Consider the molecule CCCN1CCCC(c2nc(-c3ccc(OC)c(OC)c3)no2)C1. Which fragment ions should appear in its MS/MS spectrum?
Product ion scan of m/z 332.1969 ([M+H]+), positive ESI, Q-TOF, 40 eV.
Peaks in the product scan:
s > 30 %: m/z 126.1284 [C8H16N+], 84.0812 [C5H10N+], 154.1234
m 5–30 %: m/z 98.0970 [C6H12N+], 191.0824 [C10H11N2O2+], 112.1124 [C7H14N+], 112.0762, 177.0666 [C9H9N2O2+], 86.0969 [C5H12N+], 316.1662 [C17H22N3O3+], 332.1979 [C18H26N3O3+]
w ≤ 5 %: m/z 137.0600 [C8H9O2+], 205.0614 [C10H9N2O3+], 163.0630, 70.0653 [C4H8N+], 96.0813 [C6H10N+]
